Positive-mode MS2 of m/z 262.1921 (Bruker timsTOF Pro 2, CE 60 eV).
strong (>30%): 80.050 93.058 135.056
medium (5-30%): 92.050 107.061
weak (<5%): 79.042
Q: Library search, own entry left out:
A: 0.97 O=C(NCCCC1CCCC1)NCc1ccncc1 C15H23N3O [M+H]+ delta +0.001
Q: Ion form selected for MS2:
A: [M+H]+
Q: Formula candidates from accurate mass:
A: C12H24FN3O2 (-1.7 ppm), C15H23N3O (+2.7 ppm), C13H28NO2P (-3.6 ppm), C14H28ClNO (-4.3 ppm); 5 CHNOPSFCl formulas within 10 ppm
Q: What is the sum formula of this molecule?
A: C15H23N3O
Q: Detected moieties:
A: urea; pyridine; long alkyl chain
Q: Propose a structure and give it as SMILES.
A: O=C(NCc1ccncc1)NC1CCCCCCC1
